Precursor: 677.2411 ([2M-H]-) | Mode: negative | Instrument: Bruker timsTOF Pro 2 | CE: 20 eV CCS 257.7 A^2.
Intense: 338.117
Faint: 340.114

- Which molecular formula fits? C17H22ClNO4
- Assigned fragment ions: 338.117 C17H21ClNO4-
- Sum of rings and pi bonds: 7
